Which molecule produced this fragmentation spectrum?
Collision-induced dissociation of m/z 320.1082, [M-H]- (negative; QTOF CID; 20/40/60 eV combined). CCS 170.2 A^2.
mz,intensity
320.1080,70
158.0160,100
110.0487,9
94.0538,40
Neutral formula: C15H19N3O3S. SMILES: Cc1ccc2c(c1)OC(C)CN2S(=O)(=O)c1c(C)n[nH]c1C.
